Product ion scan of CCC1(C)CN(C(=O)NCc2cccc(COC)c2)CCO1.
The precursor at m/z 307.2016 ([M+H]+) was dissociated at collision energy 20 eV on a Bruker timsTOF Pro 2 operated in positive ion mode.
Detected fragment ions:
mass_to_charge <- c(100.1130, 105.0705, 128.1080, 130.1235, 135.0810, 146.0609, 156.1032, 207.1131, 232.1701, 275.1757, 307.2020)
rel_int <- c(27, 63, 997, 999, 55, 56, 46, 123, 24, 631, 489)
ion <- c("C6H14N+", "C8H9+", "C7H14NO+", "C7H16NO+", "C9H11O+", "C9H8NO+", "C8H14NO2+", "C11H15N2O2+", NA, "C16H23N2O2+", "C17H27N2O3+")
CCS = 176.1
